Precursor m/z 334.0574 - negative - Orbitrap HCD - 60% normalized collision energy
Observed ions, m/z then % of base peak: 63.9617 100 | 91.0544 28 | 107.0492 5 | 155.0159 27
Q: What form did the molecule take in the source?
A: [M-H]-
Q: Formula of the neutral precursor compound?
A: C16H17NO3S2
Q: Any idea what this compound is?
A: 3-methoxy-N-[(4-methylphenyl)sulfonylmethyl]benzenecarbothioamide
Q: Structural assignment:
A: c1(C)ccc(S(=O)(=O)CNC(=S)c2cccc(OC)c2)cc1
